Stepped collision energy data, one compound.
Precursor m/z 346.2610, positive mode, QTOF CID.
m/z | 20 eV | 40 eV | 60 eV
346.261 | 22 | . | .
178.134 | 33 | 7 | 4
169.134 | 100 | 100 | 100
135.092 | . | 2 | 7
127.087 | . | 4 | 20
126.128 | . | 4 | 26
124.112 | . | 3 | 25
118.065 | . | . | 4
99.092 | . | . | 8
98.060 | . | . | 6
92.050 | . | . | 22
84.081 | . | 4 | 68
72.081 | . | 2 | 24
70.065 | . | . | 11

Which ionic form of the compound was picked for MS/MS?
[M+H]+
Dominant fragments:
178.134 C10H16N3+; 169.134 C9H17N2O+; 127.087 C6H11N2O+; 126.128 C8H16N+; 124.112 C8H14N+; 92.050 C6H6N+; 84.081 C5H10N+; 72.081 C4H10N+
Q: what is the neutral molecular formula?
C19H31N5O
Structure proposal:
CC(CNC(=O)N1CCN(Cc2ccccn2)CC1)CN1CCCC1
